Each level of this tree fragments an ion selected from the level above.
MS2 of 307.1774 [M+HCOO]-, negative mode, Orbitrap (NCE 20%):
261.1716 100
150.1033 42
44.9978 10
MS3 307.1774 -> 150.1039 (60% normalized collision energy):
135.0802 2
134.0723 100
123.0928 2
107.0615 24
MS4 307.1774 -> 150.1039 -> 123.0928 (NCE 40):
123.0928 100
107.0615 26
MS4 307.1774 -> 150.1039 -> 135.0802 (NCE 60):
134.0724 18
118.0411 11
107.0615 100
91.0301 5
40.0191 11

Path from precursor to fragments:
C15H23N4O3- -(C7H11NO3)-> C8H12N3- -(CHN)-> C7H11N2-
C15H23N4O3- -(C7H11NO3)-> C8H12N3- -(CH3)-> C7H9N3-
Give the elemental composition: C14H22N4O. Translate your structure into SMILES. CC1CC(NC(=O)Nc2cnc(C(C)(C)C)nc2)C1. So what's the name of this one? 1-(2-tert-butylpyrimidin-5-yl)-3-(3-methylcyclobutyl)urea.
